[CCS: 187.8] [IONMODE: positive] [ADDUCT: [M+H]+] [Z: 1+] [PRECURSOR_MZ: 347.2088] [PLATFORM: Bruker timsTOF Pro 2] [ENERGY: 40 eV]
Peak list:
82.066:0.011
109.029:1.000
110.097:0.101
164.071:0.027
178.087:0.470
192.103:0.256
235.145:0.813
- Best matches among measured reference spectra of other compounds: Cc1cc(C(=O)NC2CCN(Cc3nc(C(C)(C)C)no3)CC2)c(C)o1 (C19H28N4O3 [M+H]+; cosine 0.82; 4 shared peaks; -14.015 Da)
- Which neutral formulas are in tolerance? C18H26N4O3 (+3.0 ppm), C16H28F2N4S (+3.6 ppm), C13H27ClN8O (+5.5 ppm), C13H26F4N4O2 (+6.7 ppm), C15H28ClFN6 (-9.5 ppm); 26 CHNOPSFCl formulas within 10 ppm
- Best-fit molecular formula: C18H26N4O3
- Can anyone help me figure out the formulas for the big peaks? 235.145 C13H19N2O2+, 178.087 C10H12NO2+, 109.029 C6H5O2+
- Contained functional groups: amide, tertiary amine, piperidine, furan
- Top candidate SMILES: Cc1occc1C(=O)NC1CCN(C(C)c2nc(C(C)C)no2)CC1
